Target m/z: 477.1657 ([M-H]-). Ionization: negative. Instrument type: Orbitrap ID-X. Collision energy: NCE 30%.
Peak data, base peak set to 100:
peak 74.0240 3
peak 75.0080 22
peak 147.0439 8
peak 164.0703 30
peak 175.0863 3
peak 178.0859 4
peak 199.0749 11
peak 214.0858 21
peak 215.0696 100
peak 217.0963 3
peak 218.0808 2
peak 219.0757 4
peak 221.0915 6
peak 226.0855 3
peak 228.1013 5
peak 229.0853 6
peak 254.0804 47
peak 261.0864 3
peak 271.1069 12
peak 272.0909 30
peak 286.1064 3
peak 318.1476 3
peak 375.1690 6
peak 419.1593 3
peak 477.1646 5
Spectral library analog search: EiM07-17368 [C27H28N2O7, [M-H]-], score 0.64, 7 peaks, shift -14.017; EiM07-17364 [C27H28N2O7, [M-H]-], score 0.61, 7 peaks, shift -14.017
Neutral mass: 478.1740
Suggest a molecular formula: C26H26N2O7
Functional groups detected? carboxylic acid, amide, benzene ring
Inferred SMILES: O=C(COc1ccc2c3c(c(=O)oc2c1)CCCC3)NCC(=O)NC(Cc1ccccc1)C(=O)O
Name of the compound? EiM07-17378
